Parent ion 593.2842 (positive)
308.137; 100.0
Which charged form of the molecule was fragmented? [2M+Na]+. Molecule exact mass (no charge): 285.1477. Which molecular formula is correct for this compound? C16H19N3O2. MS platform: Bruker timsTOF Pro 2. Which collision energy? 40 eV. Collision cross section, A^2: 248.2.
